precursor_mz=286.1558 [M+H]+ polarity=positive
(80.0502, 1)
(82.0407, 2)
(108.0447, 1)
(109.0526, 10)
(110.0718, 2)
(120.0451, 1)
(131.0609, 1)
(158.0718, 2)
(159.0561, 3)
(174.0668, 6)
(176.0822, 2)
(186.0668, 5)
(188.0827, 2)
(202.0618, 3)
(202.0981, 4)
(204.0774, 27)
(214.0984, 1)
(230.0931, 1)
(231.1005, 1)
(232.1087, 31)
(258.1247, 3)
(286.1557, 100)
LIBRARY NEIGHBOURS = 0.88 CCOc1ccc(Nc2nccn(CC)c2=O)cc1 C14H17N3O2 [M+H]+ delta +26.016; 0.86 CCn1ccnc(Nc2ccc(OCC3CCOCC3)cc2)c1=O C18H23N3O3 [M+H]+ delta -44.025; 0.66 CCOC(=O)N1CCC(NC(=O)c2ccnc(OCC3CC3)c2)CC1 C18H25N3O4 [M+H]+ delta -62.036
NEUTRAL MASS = 285.1477
FORMULA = C16H19N3O2
FRAGMENTS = 232.1087 C12H14N3O2+; 204.0774 C10H10N3O2+; 186.0668 C10H8N3O+; 174.0668 C9H8N3O+; 109.0526 C6H7NO+
RDBE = 9
SMILES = CCn1ccnc(Nc2ccc(OCC3CC3)cc2)c1=O
INSTRUMENT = Bruker timsTOF Pro 2
COLLISION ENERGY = stepped 20/40/60 eV
CCS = 176.1
